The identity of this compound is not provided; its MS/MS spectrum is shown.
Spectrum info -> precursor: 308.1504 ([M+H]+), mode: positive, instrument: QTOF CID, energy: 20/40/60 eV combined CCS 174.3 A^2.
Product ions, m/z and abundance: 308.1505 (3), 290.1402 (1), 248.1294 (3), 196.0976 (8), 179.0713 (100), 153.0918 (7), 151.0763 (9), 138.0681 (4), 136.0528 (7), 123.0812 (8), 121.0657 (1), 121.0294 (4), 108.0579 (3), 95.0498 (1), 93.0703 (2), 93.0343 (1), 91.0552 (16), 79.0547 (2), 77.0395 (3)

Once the [M+H]+ adduct is accounted for, M = 308.1504 - 1.0073 = 307.1431 Da.
Filtering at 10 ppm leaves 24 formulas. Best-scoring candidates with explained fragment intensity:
C9H21N7O3S +1.5 ppm, 98%
C16H21NO5 +3.7 ppm, 100%
C14H18FN5O2 -4.3 ppm, 99%
C9H18FN7O4 +8.8 ppm, 98%
C16H21NO5 explains the most fragment signal, so it is taken as the formula (+3.7 ppm, 7 rings plus double bonds).
Annotated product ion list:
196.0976 C10H14NO3+, loss of C6H8O2
179.0713 C10H11O3+, loss of C6H11NO2
151.0763 C9H11O2+, loss of C7H11NO3
123.0812 C8H11O+, loss of C8H11NO4
91.0552 C7H7+, loss of C9H15NO5
Portions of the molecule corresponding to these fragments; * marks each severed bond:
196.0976 *NC(=O)c1cc(OC)c(C)c(OC)c1
179.0713 *C(=O)c1cc(OC)c(C)c(OC)c1
151.0763 *c1cc(OC)c(C)c(OC)c1
What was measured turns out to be COc1cc(C(=O)NC(CC(=O)O)C2CC2)cc(OC)c1C, i.e. C16H21NO5.
